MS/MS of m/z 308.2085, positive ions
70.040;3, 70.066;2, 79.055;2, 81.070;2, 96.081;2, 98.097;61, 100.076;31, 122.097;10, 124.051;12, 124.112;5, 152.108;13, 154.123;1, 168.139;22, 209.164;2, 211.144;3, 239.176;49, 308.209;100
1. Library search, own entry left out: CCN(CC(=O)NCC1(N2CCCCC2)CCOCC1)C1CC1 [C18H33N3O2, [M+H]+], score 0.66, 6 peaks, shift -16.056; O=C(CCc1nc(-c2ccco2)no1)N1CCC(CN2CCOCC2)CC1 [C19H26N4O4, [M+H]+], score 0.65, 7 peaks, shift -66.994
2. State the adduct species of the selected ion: [M+H]+
3. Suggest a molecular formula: C15H25N5O2
4. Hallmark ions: 100.076 = methylene-morpholinium
5. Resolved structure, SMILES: O=C(CCn1cncn1)N1CCC(CN2CCOCC2)CC1
6. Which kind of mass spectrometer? Bruker timsTOF Pro 2
7. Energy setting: stepped 20/40/60 eV
8. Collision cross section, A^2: 164.6
